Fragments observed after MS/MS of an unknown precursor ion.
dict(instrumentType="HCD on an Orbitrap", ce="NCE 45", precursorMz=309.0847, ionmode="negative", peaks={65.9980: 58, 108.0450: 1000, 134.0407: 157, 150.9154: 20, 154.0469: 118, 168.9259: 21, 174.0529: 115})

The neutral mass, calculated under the [M-H]- assumption, is 309.0847 + 1.0073 = 310.0920 Da.
Q: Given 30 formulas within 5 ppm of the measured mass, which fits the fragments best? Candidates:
C18H12F2N2O +0.7 ppm, 90%
C8H10F4N8O +2.0 ppm, 90%
C10H16F2N4O3S +2.8 ppm, 97%
C15H13F3N2O2 -3.0 ppm, 97%
Coverage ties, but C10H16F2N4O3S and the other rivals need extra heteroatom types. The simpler C15H13F3N2O2 is right (-3.0 ppm; RDBE 9).
Assign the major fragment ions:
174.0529 C8H7F3N-, loss of C7H5NO2
154.0469 C8H6F2N-, loss of C7H6FNO2
134.0407 C8H5FN-, loss of C7H7F2NO2
108.0450 C6H6NO-, loss of C9H6F3NO
65.9980 C3NO-, loss of C12H12F3NO
Molecule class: Benzenoids > Benzene and substituted derivatives > Trifluoromethylbenzenes
Hit: Laflunimus, C15H13F3N2O2, Cc1cc(NC(=O)C(C#N)=C(O)C2CC2)ccc1C(F)(F)F
